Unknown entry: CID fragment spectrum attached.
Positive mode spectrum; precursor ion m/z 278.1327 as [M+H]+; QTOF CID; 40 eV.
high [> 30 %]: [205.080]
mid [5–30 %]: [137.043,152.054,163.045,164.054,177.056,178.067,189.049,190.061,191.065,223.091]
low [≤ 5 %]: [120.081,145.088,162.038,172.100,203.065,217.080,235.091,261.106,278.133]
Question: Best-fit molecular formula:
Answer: C14H19N3OS
Question: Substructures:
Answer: primary amine; aniline nitrogen; benzene ring; morpholine; thiazole
Question: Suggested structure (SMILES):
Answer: Cc1cc(C)c2nc(N3CCOC(CN)C3)sc2c1
Question: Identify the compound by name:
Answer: 1-[4-(4,6-dimethyl-1,3-benzothiazol-2-yl)morpholin-2-yl]methanamine
